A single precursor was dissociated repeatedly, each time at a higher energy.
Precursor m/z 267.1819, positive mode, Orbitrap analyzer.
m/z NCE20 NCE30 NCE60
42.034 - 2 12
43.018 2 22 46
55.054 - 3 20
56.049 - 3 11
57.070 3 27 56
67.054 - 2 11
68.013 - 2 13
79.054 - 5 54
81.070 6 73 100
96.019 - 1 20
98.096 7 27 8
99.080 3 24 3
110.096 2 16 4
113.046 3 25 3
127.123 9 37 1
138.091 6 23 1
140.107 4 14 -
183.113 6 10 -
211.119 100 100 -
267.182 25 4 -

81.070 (C6H9+) becomes the base peak at high energy, while 211.119 (C9H15N4O2+) holds that role at low energy.
ADDUCT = [M+H]+
FRAGMENTS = 211.119 C9H15N4O2+; 113.046 C3H5N4O+; 110.096 C7H12N+; 99.080 C6H11O+; 98.096 C6H12N+; 96.019 C3H2N3O+; 81.070 C6H9+; 79.054 C6H7+
FORMULA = C13H22N4O2
SMILES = CC(C)(C)n1cc(C(=O)NCC2CCCCO2)nn1
